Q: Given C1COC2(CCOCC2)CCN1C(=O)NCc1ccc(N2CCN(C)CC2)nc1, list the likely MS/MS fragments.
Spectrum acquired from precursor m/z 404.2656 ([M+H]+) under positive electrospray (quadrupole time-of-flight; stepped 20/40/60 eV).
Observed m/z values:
[106.066,2] "C7H8N+" / [121.076,5] "C7H9N2+" / [133.077,6] "C8H9N2+" / [134.084,8] "C8H10N2+" / [176.082,100] "C9H10N3O+" / [178.134,12] "C10H16N3+" / [190.134,46] "C11H16N3+" / [202.098,6] "C11H12N3O+" / [233.140,10] "C12H17N4O+" / [347.208,8] "C18H27N4O3+" / [404.266,68] "C21H34N5O3+"
CCS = 198.3
